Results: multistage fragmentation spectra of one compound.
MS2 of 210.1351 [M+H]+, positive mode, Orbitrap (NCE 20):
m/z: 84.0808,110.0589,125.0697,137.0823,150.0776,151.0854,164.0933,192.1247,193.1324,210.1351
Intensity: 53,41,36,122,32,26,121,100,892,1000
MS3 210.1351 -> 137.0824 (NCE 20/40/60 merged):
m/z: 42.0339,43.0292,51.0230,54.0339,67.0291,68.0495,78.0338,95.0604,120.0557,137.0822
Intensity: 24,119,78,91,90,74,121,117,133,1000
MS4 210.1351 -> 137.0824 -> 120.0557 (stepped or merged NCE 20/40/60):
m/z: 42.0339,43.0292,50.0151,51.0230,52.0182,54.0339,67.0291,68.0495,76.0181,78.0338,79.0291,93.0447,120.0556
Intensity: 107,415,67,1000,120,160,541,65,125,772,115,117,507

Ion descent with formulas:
C9H16N5O+ -(C3H7NO)-> C6H9N4+ -(H3N)-> C6H6N3+
So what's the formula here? C9H15N5O. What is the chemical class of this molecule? Amines. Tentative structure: N=c1nc(N2CCCCC2)cc(N)n1O. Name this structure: minoxidil.
